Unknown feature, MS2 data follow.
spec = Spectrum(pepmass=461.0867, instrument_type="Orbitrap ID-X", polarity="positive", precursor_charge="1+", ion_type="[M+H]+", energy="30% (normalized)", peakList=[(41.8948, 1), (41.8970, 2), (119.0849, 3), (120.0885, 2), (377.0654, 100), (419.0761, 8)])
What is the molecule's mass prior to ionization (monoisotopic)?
460.0794
What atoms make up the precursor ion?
C25H17O9+
Peak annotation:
419.0761 C23H15O8+; 377.0654 C21H13O7+
What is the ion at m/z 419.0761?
C23H15O8+
So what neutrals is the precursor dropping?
C2H2O (ketene) to 419.0761
Provide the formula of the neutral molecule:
C25H16O9
Degree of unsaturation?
18
To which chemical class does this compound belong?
1-benzopyrans
What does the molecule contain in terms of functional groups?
carboxylic acid, ester, lactone, benzene ring
Common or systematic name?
5-Carboxyfluorescein diacetate
Report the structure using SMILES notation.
CC(=O)Oc1ccc2c(c1)Oc1cc(OC(C)=O)ccc1C21OC(=O)c2cc(C(=O)O)ccc21
